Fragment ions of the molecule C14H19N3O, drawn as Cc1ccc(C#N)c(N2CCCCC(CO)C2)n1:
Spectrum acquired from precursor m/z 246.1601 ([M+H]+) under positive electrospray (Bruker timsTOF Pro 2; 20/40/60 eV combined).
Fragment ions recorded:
- > 30 %: 246.161 [C14H20N3O+], 146.072 [C8H8N3+], 228.150 [C14H18N3+]
- 5–30 %: 160.088 [C9H10N3+], 117.045 [C7H5N2+], 90.034 [C6H4N+], 134.072 [C7H8N3+], 119.061 [C7H7N2+], 199.124 [C13H15N2+], 92.050 [C6H6N+], 172.088 [C10H10N3+], 95.086 [C7H11+], 211.124 [C14H15N2+]
- ≤ 5 %: 186.104 [C11H12N3+]
CCS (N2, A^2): 154.9
